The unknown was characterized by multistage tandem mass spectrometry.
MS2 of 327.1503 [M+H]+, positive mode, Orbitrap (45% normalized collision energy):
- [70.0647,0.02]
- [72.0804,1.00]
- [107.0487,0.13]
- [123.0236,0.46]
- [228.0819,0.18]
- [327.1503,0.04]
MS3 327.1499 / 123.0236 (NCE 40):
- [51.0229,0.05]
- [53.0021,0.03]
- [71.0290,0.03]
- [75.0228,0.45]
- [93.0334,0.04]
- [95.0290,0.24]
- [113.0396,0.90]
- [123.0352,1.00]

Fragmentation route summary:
C19H20FN2O2+, minus C12H16N2O gives C7H4FO+
Based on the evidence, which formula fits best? C19H19FN2O2. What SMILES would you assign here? c1ccc(F)cc1C(=O)Nc1ccc(CC(=O)N2CCCC2)cc1.
